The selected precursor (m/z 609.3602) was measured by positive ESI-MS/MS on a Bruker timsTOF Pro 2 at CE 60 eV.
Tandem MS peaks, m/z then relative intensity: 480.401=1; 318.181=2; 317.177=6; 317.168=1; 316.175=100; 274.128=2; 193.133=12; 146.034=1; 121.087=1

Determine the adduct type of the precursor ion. [2M+Na]+. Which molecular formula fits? C14H23N5O2. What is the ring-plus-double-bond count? 6. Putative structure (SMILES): c1(C)n[nH]c(CC(=O)N2CC(N3CCOCC3)CC2C)n1.
